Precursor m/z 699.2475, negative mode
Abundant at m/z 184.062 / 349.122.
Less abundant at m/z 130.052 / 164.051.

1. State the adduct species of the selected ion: [2M-H]-
2. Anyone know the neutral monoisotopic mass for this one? 350.1278
3. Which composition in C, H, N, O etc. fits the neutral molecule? C17H19FN2O5
4. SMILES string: O=C(O)C1CN(C(=O)CCN2C(=O)CCc3cc(F)ccc32)CCO1
5. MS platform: Bruker timsTOF Pro 2
6. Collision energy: stepped 20/40/60 eV
7. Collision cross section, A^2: 243.1
